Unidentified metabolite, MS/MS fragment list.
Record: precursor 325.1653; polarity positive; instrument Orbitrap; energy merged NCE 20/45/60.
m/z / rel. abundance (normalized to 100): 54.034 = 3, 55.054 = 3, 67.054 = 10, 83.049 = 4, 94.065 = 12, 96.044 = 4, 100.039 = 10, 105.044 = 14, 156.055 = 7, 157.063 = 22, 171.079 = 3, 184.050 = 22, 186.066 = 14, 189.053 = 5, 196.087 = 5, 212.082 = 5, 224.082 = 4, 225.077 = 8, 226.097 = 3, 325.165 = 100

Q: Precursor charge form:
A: [M+H]+
Q: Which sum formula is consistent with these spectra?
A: C18H20N4O2
Q: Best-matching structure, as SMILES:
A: O=C(c1cnc(-c2ccccn2)nc1)N(CC1CCOC1)C1CC1
